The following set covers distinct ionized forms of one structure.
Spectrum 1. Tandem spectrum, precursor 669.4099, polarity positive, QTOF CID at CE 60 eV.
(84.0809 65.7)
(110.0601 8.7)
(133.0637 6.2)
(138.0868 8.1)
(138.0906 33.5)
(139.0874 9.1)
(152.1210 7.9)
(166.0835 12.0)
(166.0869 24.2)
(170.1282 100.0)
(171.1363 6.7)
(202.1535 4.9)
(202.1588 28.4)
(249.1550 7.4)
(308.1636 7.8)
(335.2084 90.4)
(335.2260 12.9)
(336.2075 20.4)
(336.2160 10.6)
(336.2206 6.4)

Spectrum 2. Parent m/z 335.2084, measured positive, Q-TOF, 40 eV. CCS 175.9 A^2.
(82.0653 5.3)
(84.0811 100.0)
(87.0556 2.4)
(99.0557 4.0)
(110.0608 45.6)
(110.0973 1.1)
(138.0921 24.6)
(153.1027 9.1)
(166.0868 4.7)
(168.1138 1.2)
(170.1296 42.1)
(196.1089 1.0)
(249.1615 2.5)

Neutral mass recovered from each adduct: 334.2013 from 669.4099 as [2M+H]+, 334.2011 from 335.2084 as [M+H]+.
Formula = C17H26N4O3
Fragments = from the [M+H]+ precursor, 170.1296 C8H16N3O+, 153.1027 C8H13N2O+, 138.0921 C8H12NO+, 110.0608 C6H8NO+, 84.0811 C5H10N+
Smiles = CCc1noc(CC)c1CC(=O)N1CCCC(N2CCNC2=O)C1
Name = 1-{1-[2-(3,5-diethyl-1,2-oxazol-4-yl)acetyl]piperidin-3-yl}imidazolidin-2-one
